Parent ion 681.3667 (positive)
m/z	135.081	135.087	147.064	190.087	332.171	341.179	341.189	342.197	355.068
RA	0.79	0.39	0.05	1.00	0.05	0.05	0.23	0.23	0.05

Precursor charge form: [2M+H]+. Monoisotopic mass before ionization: 340.1787. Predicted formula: C20H24N2O3. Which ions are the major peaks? 190.087 C11H12NO2+, 135.081 C9H11O+. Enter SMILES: O(c1ccccc1)C1CCN(C(=O)NCc2ccc(C)cc2OC)C1. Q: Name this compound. (3R)-N-[(2-methoxy-4-methylphenyl)methyl]-3-phenoxypyrrolidine-1-carboxamide. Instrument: Bruker timsTOF Pro 2. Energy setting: 40 eV. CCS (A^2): 248.3.
